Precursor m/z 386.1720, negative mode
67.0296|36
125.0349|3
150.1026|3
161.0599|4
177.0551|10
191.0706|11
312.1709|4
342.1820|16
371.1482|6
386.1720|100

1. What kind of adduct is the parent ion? [M-H]-
2. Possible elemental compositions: C20H25N3O5 (-0.4 ppm), C10H23F2N9O5 (+0.7 ppm), C20H31ClFNOS (-1.6 ppm), C13H22F5N7O (-3.4 ppm), C14H34N3O3PS2 (+3.5 ppm); 38 CHNOPSFCl formulas within 5 ppm
3. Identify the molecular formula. C20H25N3O5
4. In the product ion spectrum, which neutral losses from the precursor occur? CH3 (a methyl radical) to 371.1482, CO2 (carbon dioxide) to 342.1820
5. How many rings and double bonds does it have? 10
6. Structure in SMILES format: COc1cccc(CCC(=O)N2CCC(n3cc(C(=O)O)cn3)CC2)c1OC
7. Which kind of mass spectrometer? Orbitrap ID-X
8. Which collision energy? 20% (normalized)
